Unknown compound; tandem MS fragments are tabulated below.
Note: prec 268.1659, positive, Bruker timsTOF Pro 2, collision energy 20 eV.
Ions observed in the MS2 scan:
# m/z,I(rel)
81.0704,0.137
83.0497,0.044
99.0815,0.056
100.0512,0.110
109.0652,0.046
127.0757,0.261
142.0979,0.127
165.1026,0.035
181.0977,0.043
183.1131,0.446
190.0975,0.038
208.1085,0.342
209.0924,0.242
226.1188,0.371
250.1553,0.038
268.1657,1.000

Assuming [M+H]+, what neutral mass results? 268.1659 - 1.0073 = 267.1586 Da.
Even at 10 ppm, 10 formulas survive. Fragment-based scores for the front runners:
C13H21N3O3 +1.2 ppm, 96%
C8H22ClN7O +4.4 ppm, 67%
C7H22N7O2P +5.1 ppm, 96%
Parsimony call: C13H21N3O3 (+1.2 ppm, RDBE 5) beats C7H22N7O2P, which covers the fragments equally but needs more heteroatom kinds.
Fragment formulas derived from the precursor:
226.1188 C10H16N3O3+, loss of propene (C3H6)
209.0924 C10H13N2O3+, loss of C3H9N
208.1085 C10H14N3O2+, loss of C3H8O
183.1131 C9H15N2O2+, loss of C4H7NO
142.0979 C6H12N3O+, loss of C7H10O2
100.0512 C3H6N3O+, loss of C10H16O2
99.0815 C6H11O+, loss of C7H11N3O2
83.0497 C5H7O+, loss of C8H15N3O2
81.0704 C6H9+, loss of C7H13N3O3
Possible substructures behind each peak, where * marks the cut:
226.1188 *NC(=O)Cc1noc(C2CCCOCC2)n1
209.0924 *C(=O)Cc1noc(C2CCCOCC2)n1
183.1131 *Cc1noc(C2CCCOCC2)n1
99.0815 *C1CCCOCC1
Formula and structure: C13H21N3O3; CC(C)NC(=O)Cc1noc(C2CCCOCC2)n1
